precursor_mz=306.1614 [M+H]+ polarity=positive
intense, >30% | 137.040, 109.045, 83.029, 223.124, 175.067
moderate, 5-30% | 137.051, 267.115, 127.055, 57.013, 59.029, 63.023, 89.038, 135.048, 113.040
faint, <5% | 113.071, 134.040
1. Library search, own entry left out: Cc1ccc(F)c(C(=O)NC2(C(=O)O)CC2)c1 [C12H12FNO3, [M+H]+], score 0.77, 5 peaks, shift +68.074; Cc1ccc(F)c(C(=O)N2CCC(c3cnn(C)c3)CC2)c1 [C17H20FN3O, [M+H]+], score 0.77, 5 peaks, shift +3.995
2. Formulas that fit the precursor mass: C8H22ClF2N7O (-0.4 ppm), C16H20FN3O2 (+0.6 ppm), C18H24ClNO (-1.7 ppm), C13H24ClF4N (+2.6 ppm); 13 CHNOPSFCl formulas within 5 ppm
3. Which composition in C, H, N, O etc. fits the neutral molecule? C16H20FN3O2
4. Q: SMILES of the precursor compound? Cc1ccc(C(=O)N2CCN(C(=O)NC3CC3)CC2)cc1F
5. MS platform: Orbitrap ID-X, MSn scans merged into one pseudo-MS2
6. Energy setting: NCE 15/20/30/40/60 merged
